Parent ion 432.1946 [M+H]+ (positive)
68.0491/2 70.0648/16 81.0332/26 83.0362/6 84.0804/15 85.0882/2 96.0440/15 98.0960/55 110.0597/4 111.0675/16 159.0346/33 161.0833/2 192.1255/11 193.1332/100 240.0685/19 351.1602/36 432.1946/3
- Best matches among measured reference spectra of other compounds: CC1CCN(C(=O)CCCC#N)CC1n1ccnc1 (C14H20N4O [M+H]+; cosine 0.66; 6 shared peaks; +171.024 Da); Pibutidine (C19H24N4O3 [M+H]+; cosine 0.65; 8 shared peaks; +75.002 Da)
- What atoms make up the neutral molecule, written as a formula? C22H29N3O4S
- What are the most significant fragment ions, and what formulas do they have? 240.0685 C11H14NO3S+, 193.1332 C11H17N2O+, 159.0346 C6H9NO2S+, 98.0960 C6H12N+, 81.0332 C5H5O+
- What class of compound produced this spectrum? Ethers
- Can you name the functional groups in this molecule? amide, tertiary amine, pyridine, piperidine, furan
- Name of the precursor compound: lafutidine
- Any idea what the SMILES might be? O=C(C[S+]([O-])Cc1ccco1)NCC=CCOc1cc(CN2CCCCC2)ccn1
- Instrument: Orbitrap ID-X
- Collision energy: NCE 20/30/60 merged
